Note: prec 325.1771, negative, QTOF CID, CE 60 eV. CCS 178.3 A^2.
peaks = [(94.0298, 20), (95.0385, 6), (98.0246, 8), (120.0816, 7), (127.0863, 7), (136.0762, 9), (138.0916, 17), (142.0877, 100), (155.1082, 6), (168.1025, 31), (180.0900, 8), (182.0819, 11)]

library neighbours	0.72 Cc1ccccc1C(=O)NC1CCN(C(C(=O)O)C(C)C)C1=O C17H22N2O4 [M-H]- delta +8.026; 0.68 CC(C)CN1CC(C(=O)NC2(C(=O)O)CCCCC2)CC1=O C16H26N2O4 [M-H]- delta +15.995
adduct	[M-H]-
formula	C16H26N2O5
fragments	182.0819 C9H12NO3-; 168.1025 C9H14NO2-; 142.0877 C7H12NO2-; 138.0916 C8H12NO-; 136.0762 C8H10NO-; 127.0863 C6H11N2O-; 98.0246 C4H4NO2-; 94.0298 C5H4NO-
smiles	CC(C)C(C(=O)O)N1CCC(NC(=O)C2(C)CCOCC2)C1=O
